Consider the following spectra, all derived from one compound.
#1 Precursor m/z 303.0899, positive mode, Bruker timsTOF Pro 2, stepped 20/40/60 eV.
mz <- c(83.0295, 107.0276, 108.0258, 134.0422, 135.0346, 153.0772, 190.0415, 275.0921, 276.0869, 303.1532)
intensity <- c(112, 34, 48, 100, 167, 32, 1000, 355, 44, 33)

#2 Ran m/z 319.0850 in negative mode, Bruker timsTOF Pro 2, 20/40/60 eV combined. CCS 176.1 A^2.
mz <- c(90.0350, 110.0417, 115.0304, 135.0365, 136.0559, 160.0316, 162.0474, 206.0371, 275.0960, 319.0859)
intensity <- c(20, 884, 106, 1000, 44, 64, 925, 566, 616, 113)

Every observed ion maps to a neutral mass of 320.0932 from 303.0899 as [M+H-H2O]+; 320.0923 from 319.0850 as [M-H]-.
Neutral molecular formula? C14H13FN4O4
MS2 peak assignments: from the [M-H]- precursor, 275.0960 C13H12FN4O2-, 162.0474 C8H5FN3-, 160.0316 C8H3FN3-
Which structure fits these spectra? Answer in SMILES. O=C(O)C1COCCN1C(=O)c1cnn(-c2ccc(F)cc2)n1
